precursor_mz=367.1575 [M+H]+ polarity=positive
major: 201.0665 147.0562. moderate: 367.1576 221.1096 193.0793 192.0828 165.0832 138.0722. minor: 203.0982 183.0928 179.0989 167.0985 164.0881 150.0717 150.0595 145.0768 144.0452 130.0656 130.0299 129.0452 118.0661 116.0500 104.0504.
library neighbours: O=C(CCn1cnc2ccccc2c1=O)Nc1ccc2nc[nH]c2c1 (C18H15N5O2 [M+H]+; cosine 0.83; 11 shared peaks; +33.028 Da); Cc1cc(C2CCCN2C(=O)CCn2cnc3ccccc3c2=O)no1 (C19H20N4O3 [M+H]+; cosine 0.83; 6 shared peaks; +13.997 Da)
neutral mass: 366.1492
formula: C20H19FN4O2
name: N-(5-fluoro-1,2,3,4-tetrahydroisoquinolin-6-yl)-3-(4-oxo-3,4-dihydroquinazolin-3-yl)propanamide
smiles: O=C(CCn1cnc2ccccc2c1=O)Nc1ccc2c(c1F)CCNC2
instrument: Bruker timsTOF Pro 2
collision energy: 20/40/60 eV combined
ccs: 190.3
